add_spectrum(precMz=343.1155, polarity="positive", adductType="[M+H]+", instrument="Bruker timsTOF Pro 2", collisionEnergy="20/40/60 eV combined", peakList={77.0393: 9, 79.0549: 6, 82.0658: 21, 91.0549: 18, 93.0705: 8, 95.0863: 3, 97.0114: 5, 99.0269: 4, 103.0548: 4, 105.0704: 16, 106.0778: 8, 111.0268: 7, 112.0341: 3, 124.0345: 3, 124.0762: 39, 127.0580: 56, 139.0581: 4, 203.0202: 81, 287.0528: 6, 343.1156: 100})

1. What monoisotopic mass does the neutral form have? 342.1072
2. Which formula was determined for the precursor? C15H23N2O3S2+
3. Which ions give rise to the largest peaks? 287.0528 C11H15N2O3S2+; 203.0202 C8H11O2S2+; 127.0580 C7H11S+; 124.0762 C7H10NO+; 82.0658 C5H8N+
4. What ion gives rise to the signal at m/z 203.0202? C8H11O2S2+
5. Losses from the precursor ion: C4H8 (butene) to 287.0528
6. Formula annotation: C15H22N2O3S2
7. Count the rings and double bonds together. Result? 6
8. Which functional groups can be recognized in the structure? sulfonamide; thiophene
9. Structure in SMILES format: c1(C)noc(C)c1CCNS(=O)(=O)c1ccc(C(C)(C)C)s1
